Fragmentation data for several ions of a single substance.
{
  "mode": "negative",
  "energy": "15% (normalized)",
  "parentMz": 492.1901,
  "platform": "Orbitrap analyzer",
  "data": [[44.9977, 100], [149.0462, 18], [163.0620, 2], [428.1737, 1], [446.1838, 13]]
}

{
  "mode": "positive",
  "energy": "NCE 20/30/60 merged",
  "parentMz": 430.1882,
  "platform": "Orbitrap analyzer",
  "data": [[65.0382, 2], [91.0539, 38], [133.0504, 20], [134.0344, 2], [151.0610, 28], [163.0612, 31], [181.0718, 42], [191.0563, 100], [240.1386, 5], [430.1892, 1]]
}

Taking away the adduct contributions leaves 447.1919 from 492.1901 as [M+HCOO]-, 447.1915 from 430.1882 as [M+H-H2O]+.
Formula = C24H25N5O4
Fragments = from the [M+HCOO]- precursor, 446.1838 C24H24N5O4-
Smiles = COc1cccc(C(O)CN(Cc2ccccc2)C(=O)Cn2cnc3c(cnn3C)c2=O)c1
